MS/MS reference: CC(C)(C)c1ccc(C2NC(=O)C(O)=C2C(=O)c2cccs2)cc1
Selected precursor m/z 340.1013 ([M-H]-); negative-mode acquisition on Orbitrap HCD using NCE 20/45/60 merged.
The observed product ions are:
(340.101,1000) = C19H18NO3S-,(241.105,225) = C16H17S-,(269.100,170) = C17H17OS-,(41.998,121) = CNO-,(82.996,109) = C4H3S-,(297.095,27) = C18H17O2S-
